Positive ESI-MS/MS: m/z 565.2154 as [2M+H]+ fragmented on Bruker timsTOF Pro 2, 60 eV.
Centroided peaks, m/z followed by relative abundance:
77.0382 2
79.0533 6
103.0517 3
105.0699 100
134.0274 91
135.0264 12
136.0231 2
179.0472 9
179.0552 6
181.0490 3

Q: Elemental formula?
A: C13H18N2O3S
Q: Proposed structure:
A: CC(NC(=O)CN1CCCS1(=O)=O)c1ccccc1
